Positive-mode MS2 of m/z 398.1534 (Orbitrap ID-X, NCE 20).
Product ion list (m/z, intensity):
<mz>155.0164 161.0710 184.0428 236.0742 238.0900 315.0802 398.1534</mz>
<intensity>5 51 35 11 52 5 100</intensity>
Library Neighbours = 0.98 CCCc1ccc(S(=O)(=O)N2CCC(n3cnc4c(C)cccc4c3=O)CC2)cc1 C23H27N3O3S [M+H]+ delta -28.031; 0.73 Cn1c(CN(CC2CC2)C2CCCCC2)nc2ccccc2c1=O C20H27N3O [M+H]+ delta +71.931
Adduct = [M+H]+
Neutral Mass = 397.1460
Candidate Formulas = C15H22F3N3O6 (+0.1 ppm), C21H23N3O3S (+0.3 ppm), C12H23N5O10 (+4.1 ppm), C14H20FN9O2S (+4.2 ppm); 64 CHNOPSFCl formulas within 5 ppm
Formula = C21H23N3O3S
Fragments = 238.0900 C12H16NO2S+; 236.0742 C12H14NO2S+; 184.0428 C8H10NO2S+; 161.0710 C9H9N2O+; 155.0164 C7H7O2S+
Name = 6-METHYL-3-[1-(4-METHYLBENZENESULFONYL)PIPERIDIN-4-YL]-3,4-DIHYDROQUINAZOLIN-4-ONE
Smiles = Cc1ccc(S(=O)(=O)N2CCC(n3cnc4ccc(C)cc4c3=O)CC2)cc1
